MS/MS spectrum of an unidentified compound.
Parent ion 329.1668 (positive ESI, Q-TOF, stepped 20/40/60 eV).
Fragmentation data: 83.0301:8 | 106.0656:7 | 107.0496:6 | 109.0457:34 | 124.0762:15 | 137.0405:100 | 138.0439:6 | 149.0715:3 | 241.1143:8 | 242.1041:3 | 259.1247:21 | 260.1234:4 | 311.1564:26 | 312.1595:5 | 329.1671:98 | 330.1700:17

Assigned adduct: [M+H]+. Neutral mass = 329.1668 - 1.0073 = 328.1595 Da.
Only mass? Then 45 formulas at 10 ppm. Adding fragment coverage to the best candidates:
C16H22F2N2O3 -1.0 ppm, 78%
C19H21FN2O2 +2.5 ppm, 91%
C18H26ClFO2 -3.1 ppm, 71%
C14H22ClFN6 +5.1 ppm, 72%
C12H18F2N8O +7.2 ppm, 86%
Fragment-based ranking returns C19H21FN2O2; error = +2.5 ppm, RDBE = 10.
With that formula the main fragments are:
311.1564 C19H20FN2O+, loss of water (H2O)
259.1247 C15H16FN2O+, loss of C4H6O
241.1143 C15H14FN2+, loss of C4H8O2
137.0405 C8H6FO+, loss of C11H16N2O
109.0457 C7H6F+, loss of C12H16N2O2; fluorobenzyl
Best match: CCCC(=O)Nc1cccc(NC(=O)c2cccc(C)c2F)c1C [C19H21FN2O2]
